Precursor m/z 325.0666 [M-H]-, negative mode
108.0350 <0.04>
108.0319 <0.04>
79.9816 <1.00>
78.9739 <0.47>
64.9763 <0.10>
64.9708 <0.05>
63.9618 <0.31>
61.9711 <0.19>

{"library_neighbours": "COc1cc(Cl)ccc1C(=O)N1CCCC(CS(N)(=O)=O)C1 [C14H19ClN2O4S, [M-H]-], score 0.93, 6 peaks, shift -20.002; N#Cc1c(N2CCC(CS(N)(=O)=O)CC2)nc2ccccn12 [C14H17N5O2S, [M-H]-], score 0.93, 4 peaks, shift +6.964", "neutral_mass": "326.0737", "formula": "C14H15FN2O4S", "rdbe": "8", "smiles": "NS(=O)(=O)CCCNC(=O)c1ccc(-c2ccccc2F)o1", "instrument": "Bruker timsTOF Pro 2", "collision_energy": "60 eV", "ccs": "172.1"}
